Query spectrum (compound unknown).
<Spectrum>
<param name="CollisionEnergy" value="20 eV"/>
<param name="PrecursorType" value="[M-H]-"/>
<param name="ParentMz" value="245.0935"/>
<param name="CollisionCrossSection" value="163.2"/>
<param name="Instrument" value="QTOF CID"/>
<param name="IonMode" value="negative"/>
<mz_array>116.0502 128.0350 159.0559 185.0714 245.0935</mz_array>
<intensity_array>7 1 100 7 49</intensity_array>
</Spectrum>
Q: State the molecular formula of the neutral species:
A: C13H14N2O3
Q: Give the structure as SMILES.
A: CC(CC(=O)O)NC(=O)c1ccc(CC#N)cc1
Q: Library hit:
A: 3-{[4-(cyanomethyl)phenyl]formamido}butanoic acid
